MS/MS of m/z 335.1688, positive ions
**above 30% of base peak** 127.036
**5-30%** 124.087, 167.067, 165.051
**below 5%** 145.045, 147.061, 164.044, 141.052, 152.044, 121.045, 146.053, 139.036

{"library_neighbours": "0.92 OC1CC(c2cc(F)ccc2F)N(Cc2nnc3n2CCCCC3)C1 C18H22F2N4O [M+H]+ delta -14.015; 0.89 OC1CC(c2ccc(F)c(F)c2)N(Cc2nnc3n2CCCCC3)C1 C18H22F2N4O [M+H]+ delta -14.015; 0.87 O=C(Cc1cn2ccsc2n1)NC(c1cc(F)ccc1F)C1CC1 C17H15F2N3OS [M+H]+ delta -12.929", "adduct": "[M+H]+", "formula": "C17H20F2N4O", "groups": "alcohol, tertiary amine, benzene ring, pyrrolidine, aryl fluoride", "smiles": "OC1CC(c2cc(F)ccc2F)N(Cc2nnc3n2CCCC3)C1", "instrument": "Bruker timsTOF Pro 2", "collision_energy": "60 eV", "ccs": "170.4"}
